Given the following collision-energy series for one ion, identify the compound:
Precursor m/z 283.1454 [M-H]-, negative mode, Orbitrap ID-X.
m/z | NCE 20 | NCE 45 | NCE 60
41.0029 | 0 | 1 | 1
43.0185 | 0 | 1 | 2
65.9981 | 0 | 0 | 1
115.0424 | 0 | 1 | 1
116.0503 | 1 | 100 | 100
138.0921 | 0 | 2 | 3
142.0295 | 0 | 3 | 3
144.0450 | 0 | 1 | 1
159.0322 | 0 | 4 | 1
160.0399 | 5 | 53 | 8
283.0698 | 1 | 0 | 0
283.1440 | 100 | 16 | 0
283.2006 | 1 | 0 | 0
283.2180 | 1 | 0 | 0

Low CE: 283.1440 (C17H19N2O2-) most intense. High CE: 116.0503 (C8H6N-) most intense.
FRAGMENTS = 160.0399 C9H6NO2-, 116.0503 C8H6N-
FORMULA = C17H20N2O2
SMILES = CN1C2CCC1CC(OC(=O)c1c[nH]c3ccccc13)C2
NAME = tropisetron
